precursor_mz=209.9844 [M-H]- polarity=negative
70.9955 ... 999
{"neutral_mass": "210.9915", "formula": "C6H4F3NO2S", "groups": "carboxylic acid; thiazole; trifluoromethyl", "smiles": "Cc1nc(C(F)(F)F)sc1C(=O)O", "instrument": "Orbitrap ID-X", "collision_energy": "60% (normalized)"}
